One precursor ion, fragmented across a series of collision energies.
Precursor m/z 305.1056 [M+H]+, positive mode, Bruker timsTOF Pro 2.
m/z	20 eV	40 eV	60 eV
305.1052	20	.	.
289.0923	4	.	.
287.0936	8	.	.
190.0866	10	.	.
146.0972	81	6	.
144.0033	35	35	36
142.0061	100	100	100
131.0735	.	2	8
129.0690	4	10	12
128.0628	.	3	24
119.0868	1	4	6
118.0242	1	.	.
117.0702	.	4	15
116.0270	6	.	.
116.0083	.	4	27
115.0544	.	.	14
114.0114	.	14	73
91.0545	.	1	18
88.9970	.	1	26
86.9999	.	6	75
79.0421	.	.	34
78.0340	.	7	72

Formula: C16H17ClN2O2
Smiles: Cn1cc(Cl)cc1C(=O)N1CCc2ccccc2C1CO
Name: [2-(4-chloro-1-methyl-1H-pyrrole-2-carbonyl)-1,2,3,4-tetrahydroisoquinolin-1-yl]methanol
